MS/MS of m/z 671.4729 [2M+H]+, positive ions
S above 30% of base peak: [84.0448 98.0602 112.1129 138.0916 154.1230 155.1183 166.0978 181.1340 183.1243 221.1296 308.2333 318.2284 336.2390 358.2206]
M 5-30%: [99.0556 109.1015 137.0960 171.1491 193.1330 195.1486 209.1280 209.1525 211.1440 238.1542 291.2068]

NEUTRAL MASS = 335.2321
FORMULA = C17H29N5O2
FRAGMENTS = 336.2390 C17H30N5O2+, 183.1243 C8H15N4O+, 154.1230 C9H16NO+
GROUPS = amide, lactam
SMILES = CC(C)(C)C1NC(=O)CCC1NC(=O)c1cn(CCC(C)C)nn1
INSTRUMENT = Bruker timsTOF Pro 2
COLLISION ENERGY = 60 eV
CCS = 254.3
